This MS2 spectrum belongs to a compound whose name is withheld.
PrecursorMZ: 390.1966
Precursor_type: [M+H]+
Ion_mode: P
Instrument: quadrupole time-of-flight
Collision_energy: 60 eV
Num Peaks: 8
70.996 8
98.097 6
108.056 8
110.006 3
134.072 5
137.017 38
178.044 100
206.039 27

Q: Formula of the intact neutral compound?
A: C19H27N5O2S
Q: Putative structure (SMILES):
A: Cc1nc(-c2cnn(C)c2)sc1C(=O)NC1CCN(CC2CCOC2)CC1
